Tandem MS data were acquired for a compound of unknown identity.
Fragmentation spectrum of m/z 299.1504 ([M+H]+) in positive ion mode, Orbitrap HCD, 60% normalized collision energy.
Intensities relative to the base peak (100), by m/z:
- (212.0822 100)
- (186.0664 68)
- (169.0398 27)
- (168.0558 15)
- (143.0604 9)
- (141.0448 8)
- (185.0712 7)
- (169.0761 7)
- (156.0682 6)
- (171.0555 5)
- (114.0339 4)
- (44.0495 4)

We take [M+H]+, so the intact neutral weighs 299.1504 - 1.0073 = 298.1431 Da.
The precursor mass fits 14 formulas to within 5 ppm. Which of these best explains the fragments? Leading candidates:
C8H20ClFN8O -0.5 ppm, 81%
C16H18N4O2 +0.5 ppm, 100%
C11H19ClN8 +3.4 ppm, 81%
C16H18N4O2 was retained as the molecular formula: +0.5 ppm, RDBE 10, best fragment agreement.
Fragment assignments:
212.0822 C12H10N3O+, loss of morpholine (C4H9NO)
186.0664 C10H8N3O+, loss of C6H11NO
169.0398 C10H5N2O+, loss of C6H14N2O
168.0558 C10H6N3+, loss of C6H13NO2
44.0495 C2H6N+, loss of C14H13N3O2
Fragments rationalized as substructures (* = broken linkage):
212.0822 *CCn1ncc2c([nH]c3ccccc32)c1=O
186.0664 *n1ncc2c([nH]c3ccccc32)c1=O
Formula C16H18N4O2 - structure O=c1c2[nH]c3ccccc3c2cnn1CCN1CCOCC1.
